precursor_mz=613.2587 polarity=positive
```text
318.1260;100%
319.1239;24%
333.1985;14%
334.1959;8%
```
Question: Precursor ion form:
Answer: [2M+Na]+
Question: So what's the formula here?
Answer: C14H21N3O2S
Question: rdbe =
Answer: 6
Question: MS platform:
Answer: Bruker timsTOF Pro 2
Question: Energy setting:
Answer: 20 eV
Question: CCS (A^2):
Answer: 245.4
